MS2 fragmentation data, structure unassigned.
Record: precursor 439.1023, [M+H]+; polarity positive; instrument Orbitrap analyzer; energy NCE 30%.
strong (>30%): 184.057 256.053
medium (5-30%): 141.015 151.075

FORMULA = C24H17ClF2N2O2
NAME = (R)-VU 6008667
SMILES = Cc1cc(C23c4ccccc4C(=O)N2CCN3C(=O)c2ccc(F)c(F)c2)ccc1Cl
